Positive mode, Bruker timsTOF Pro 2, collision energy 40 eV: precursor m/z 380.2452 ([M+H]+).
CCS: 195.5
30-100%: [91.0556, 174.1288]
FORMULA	C22H29N5O
FRAGMENTS	174.1288 C12H16N+, 91.0556 C7H7+
SMILES	Cc1c(-c2cc(CN(C)C3CCCN(Cc4ccccc4)C3)on2)cnn1C
